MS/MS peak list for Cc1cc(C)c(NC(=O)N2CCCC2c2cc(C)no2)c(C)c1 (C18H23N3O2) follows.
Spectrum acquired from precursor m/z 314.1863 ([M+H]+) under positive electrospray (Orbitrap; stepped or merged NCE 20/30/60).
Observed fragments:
(67.0540,20%) (70.0649,100%) [C4H8N+] (79.0540,5%) (82.0285,18%) [C4H4NO+] (96.0805,8%) [C6H10N+]
(108.0804,6%) [C7H10N+] (111.0805,10%) (112.0755,26%) [C6H10NO+] (119.0852,6%) [C9H11+] (124.0755,28%) [C7H10NO+]
(134.0961,9%) [C9H12N+] (136.0756,10%) [C8H10NO+] (153.1022,36%) [C8H13N2O+] (179.0816,13%) [C9H11N2O2+] (314.1868,57%) [C18H24N3O2+]
